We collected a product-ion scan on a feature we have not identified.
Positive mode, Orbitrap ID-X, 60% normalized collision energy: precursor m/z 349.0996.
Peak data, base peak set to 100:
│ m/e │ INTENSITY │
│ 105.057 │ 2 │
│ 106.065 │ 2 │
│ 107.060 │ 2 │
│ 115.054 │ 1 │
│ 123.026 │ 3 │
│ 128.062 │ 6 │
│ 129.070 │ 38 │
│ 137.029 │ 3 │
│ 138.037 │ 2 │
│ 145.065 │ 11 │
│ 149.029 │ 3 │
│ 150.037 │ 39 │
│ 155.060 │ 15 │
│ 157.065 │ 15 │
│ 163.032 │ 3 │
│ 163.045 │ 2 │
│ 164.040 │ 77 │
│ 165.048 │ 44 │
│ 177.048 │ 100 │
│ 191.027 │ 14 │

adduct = [M+H]+
formula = C20H16N2O2S
smiles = Cc1cccc2sc(NC(=O)COc3ccc4ccccc4c3)nc12
name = N-(4-methylbenzo[d]thiazol-2-yl)-2-(naphthalen-2-yloxy)acetamide
